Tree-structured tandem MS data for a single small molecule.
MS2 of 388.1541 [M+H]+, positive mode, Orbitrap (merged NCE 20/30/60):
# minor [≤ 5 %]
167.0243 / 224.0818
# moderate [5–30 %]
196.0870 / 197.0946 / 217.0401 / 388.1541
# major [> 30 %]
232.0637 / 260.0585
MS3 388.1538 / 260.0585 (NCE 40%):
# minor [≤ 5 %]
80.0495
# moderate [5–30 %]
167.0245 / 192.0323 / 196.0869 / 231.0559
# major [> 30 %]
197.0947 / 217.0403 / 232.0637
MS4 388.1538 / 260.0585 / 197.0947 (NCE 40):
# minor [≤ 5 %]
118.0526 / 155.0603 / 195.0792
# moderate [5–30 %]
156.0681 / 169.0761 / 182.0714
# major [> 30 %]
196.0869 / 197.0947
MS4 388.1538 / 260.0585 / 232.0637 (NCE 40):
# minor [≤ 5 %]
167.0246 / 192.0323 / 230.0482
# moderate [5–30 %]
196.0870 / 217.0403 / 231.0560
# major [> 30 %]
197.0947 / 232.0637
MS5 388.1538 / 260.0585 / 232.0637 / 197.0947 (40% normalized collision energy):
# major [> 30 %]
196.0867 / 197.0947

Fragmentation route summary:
C19H23ClN5O2+, minus C6H12N2O gives C13H11ClN3O+, minus CClO gives C12H11N3+
C19H23ClN5O2+, minus C6H12N2O gives C13H11ClN3O+, minus CO gives C12H11ClN3+, minus Cl gives C12H11N3+
What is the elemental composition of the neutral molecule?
C19H22ClN5O2
Elucidated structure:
Cc1cc(C)nc(Nc2ccc(Cl)c(C(=O)N(C)C3CCN(C)C3=O)c2)n1
